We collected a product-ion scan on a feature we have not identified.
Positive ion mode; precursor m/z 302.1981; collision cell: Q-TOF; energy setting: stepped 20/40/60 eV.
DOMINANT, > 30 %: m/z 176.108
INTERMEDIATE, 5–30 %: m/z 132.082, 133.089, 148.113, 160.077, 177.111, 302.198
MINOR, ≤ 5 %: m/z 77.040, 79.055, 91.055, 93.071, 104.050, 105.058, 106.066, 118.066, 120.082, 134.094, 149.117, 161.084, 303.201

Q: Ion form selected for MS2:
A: [M+H]+
Q: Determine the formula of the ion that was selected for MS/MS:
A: C16H24N5O+
Q: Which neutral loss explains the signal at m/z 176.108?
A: C5H10N4
Q: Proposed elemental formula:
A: C16H23N5O
Q: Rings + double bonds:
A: 8
Q: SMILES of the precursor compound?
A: CCc1nc(C(C)C)ccc1C(=O)N(C)Cc1nncn1C
